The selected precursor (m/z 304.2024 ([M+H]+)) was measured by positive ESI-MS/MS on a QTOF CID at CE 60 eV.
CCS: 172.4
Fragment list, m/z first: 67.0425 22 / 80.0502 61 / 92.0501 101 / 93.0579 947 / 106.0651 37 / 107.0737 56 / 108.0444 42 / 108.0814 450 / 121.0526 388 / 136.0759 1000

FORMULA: C17H25N3O2
SMILES: CCc1c(C(=O)N2CCC(N3CCCC3=O)CC2)ccn1C
